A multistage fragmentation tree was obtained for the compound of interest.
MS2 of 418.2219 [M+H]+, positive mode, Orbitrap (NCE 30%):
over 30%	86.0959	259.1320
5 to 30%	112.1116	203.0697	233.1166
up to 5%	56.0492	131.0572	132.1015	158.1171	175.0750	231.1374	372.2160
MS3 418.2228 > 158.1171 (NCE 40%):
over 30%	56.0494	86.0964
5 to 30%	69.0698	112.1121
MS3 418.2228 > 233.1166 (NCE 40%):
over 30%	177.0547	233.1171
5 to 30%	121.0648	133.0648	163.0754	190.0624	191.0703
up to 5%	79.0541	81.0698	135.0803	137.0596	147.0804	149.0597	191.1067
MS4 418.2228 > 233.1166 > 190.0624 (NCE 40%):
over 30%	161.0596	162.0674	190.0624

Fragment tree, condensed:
C23H32NO6+ -(C15H16O4)-> C8H16NO2+
C23H32NO6+ -(C9H15NO3)-> C14H17O3+ -(C3H7)-> C11H10O3+
From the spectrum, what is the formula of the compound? C23H31NO6
What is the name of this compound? EiM07-16987
Which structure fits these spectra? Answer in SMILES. CCCCc1cc(=O)oc2c(C)c(OC(C)C(=O)NC(CC(C)C)C(=O)O)ccc12
